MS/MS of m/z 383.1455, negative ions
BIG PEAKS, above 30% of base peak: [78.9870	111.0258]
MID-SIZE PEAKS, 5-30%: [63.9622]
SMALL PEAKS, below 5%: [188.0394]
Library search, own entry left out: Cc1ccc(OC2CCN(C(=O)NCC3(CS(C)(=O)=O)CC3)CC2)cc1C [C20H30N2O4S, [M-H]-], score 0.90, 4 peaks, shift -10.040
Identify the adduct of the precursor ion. [M-H]-
Possible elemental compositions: C13H29ClN6OS2 (-1.3 ppm), C18H25FN2O4S (+2.3 ppm), C15H27Cl2FN4O2 (+8.5 ppm), C16H25FN6S2 (-10.0 ppm); 110 CHNOPSFCl formulas within 10 ppm
Deduce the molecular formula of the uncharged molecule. C18H25FN2O4S
Identify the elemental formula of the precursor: C18H24FN2O4S-
Structure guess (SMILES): CS(=O)(=O)CC1(CNC(=O)N2CCC(Oc3ccc(F)cc3)CC2)CC1
Instrument: Bruker timsTOF Pro 2
Which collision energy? 40 eV
Collision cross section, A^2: 197.1
